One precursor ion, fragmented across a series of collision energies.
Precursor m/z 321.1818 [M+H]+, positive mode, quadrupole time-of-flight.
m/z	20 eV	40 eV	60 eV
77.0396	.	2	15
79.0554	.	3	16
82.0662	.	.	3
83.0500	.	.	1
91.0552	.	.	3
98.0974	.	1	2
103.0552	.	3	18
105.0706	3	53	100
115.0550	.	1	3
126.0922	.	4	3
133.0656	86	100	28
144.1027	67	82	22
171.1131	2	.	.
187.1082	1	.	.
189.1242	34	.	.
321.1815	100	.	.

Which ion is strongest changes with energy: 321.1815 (C17H25N2O4+) at the low end, 105.0706 (C8H9+) at the high end.
- What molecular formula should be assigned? C17H24N2O4
- 2D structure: CC(C(=O)NC1CCOc2ccccc21)N1CC(O)CC1CO
